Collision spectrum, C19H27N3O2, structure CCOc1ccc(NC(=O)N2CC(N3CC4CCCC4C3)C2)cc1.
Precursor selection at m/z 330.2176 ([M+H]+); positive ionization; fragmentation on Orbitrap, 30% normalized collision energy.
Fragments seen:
# > 30 %
124.1120,150.1276,193.1335
# 5–30 %
56.0494,112.1120,138.1277,167.1543,330.2177
# ≤ 5 %
95.0855,219.1129
